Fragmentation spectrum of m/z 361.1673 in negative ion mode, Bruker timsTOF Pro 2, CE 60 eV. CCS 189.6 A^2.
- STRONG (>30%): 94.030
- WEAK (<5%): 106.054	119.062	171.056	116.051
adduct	[M-H]-
formula	C21H22N4O2
smiles	Cc1ccc(C(=O)N2CCCCC2c2cn[nH]c2)cc1Oc1ccncc1
name	4-{2-methyl-5-[2-(1H-pyrazol-4-yl)piperidine-1-carbonyl]phenoxy}pyridine
